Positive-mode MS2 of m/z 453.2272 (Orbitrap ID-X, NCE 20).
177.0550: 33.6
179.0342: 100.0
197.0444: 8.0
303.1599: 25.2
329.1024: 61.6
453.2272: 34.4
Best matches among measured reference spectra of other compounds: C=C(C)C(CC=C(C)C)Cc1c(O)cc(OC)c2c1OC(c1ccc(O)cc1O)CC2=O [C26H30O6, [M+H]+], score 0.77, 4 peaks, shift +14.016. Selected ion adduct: [M+H]+. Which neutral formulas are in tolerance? C27H32O6 (+0.1 ppm), C14H35Cl2FN8O3 (+1.3 ppm), C20H29FN6O5 (+3.5 ppm), C25H37FO2S2 (-4.4 ppm); 77 CHNOPSFCl formulas within 5 ppm. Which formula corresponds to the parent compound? C27H32O6. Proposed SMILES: C=C(C)C(CC=C(C)C)Cc1c(O)cc(OC)c2c1OC(c1ccc(O)cc1OC)CC2=O. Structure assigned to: (2S)-2'-methoxykurarinone. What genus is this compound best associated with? Sophora.
